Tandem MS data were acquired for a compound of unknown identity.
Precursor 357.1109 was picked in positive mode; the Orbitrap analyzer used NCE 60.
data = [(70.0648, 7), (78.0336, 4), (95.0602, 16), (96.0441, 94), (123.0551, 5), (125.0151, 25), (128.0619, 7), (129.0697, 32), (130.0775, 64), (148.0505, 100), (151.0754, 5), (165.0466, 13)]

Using [M+H]+, the arithmetic 357.1109 - 1.0073 gives 356.1036 Da for M.
Q: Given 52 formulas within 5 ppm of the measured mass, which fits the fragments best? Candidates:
C18H17ClN4O2 -1.1 ppm, 100%
C12H17F4N4O2P +3.1 ppm, 100%
C11H14ClFN10O +3.3 ppm, 100%
Coverage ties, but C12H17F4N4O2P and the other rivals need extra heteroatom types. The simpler C18H17ClN4O2 is right (-1.1 ppm; RDBE 12).
Fragment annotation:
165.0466 C10H10Cl+, loss of C8H8N4O2
148.0505 C7H6N3O+, loss of C11H12ClNO
130.0775 C10H10+, loss of C8H8ClN4O2
129.0697 C10H9+, loss of C8H9ClN4O2
128.0619 C10H8+, loss of C8H10ClN4O2
125.0151 C7H6Cl+, loss of C11H12N4O2; chlorobenzyl
96.0441 C5H6NO+, loss of C13H12ClN3O
78.0336 C5H4N+, loss of C13H14ClN3O2
70.0648 C4H8N+, loss of C14H10ClN3O2; pyrrolinium (proline/pyrrolidine immonium)
Conclusion: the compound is O=C(Cn1nc2ccccn2c1=O)N1CCCC1c1ccccc1Cl, formula C18H17ClN4O2.
Note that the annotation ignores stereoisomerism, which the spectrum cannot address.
